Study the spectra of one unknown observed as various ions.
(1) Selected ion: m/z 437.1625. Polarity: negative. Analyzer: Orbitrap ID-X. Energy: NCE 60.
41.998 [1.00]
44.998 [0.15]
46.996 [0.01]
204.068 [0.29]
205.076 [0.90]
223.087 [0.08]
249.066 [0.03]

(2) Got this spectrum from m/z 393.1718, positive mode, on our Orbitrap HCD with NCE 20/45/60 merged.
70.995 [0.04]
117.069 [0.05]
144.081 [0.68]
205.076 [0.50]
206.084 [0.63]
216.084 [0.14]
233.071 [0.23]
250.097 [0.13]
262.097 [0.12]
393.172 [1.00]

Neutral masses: 392.1643 from 437.1625 as [M+HCOO]-; 392.1645 from 393.1718 as [M+H]+.
{"formula": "C25H20N4O", "fragments": "from the [M+HCOO]- precursor, 205.076 C14H9N2-; 41.998 CNO-", "smiles": "O=C(NCCc1c[nH]c2ccccc12)c1cc(-c2ccncc2)nc2ccccc12"}
